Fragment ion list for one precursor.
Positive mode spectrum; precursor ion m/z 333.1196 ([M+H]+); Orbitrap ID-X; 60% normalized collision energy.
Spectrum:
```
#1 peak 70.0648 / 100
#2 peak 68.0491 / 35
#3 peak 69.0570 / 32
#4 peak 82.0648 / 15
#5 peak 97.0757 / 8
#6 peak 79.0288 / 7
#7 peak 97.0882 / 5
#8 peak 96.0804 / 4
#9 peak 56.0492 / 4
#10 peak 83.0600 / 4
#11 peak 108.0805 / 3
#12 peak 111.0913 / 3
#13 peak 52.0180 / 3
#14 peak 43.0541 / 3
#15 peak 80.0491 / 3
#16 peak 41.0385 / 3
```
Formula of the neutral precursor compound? C13H18F2N4O2S. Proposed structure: O=S(=O)(c1ccn(C2CC2(F)F)n1)N(C1CC1)C1CCNC1.
